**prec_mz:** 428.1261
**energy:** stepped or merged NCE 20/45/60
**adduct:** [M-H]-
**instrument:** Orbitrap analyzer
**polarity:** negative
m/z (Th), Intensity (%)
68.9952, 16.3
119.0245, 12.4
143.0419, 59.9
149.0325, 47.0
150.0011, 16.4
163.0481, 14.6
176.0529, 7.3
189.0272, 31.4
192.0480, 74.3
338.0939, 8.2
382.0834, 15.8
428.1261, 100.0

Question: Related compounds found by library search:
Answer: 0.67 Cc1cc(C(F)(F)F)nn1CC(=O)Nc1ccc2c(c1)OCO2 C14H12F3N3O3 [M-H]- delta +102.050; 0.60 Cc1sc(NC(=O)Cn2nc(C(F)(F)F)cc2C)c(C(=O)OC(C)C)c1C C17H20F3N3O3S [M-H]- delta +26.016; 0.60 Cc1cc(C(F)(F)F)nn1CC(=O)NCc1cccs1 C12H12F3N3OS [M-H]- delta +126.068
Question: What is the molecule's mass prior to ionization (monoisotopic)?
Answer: 429.1334
Question: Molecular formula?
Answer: C19H22F3N3O3S
Question: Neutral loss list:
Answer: C2H6O (ethanol) to 382.0834
Question: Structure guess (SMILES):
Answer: CCOC(=O)c1c(NC(=O)Cn2nc(C(F)(F)F)cc2C)sc2c1CCC(C)C2
